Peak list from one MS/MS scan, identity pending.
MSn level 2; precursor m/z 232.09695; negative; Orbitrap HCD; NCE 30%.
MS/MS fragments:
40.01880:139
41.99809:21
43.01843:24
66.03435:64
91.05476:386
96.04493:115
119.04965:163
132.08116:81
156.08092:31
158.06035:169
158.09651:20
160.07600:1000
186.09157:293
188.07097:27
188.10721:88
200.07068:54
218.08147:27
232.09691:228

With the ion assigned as [M-H]-, the free molecule has mass 232.09695 + 1.0073 = 233.1042.
How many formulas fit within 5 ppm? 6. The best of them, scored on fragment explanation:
C7H16N5O2P +0.3 ppm, 81%
C8H16ClN5O -0.5 ppm, 29%
C6H12FN7O2 +2.5 ppm, 83%
C13H15NO3 -4.1 ppm, 100%
Assigned: C13H15NO3; ppm error -4.1; rings + double bonds 7.
Fragment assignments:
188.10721 C12H14NO-, loss of carbon dioxide (CO2)
186.09157 C12H12NO-, loss of formic acid (or H2O + CO) (CH2O2)
160.07600 C10H10NO-, loss of C3H4O2
158.06035 C10H8NO-, loss of C3H6O2
132.08116 C9H10N-, loss of C4H4O3
119.04965 C8H7O-, loss of C5H7NO2
96.04493 C5H6NO-, loss of C8H8O2
91.05476 C7H7-, loss of C6H7NO3
40.01880 C2H2N-, loss of C11H12O3
Fragment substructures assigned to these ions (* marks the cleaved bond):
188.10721 *C1CCCN1C(=O)c1cccc(C)c1
186.09157 *C1CCCN1C(=O)c1cccc(C)c1
160.07600 *CCN(*)C(=O)c1cccc(C)c1
158.06035 *CCN(*)C(=O)c1cccc(C)c1
Our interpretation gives (2R)-1-(3-methylbenzoyl)pyrrolidine-2-carboxylic acid (C13H15NO3): Cc1cccc(C(=O)N2CCCC2C(=O)O)c1
